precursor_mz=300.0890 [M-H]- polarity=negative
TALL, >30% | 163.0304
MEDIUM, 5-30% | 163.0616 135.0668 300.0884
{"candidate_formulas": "C9H13ClFN9 (-1.2 ppm), C14H12FN5O2 (-4.1 ppm), C8H20ClN5O3S (-4.2 ppm); 19 CHNOPSFCl formulas within 5 ppm", "formula": "C14H12FN5O2", "precursor_ion": "C14H11FN5O2-", "groups": "amide; benzene ring; pyrazole; aryl fluoride", "smiles": "Cc1cc(-c2nnc(NC(=O)c3ccc(F)cc3)o2)n(C)n1", "instrument": "Orbitrap ID-X", "collision_energy": "NCE 30"}
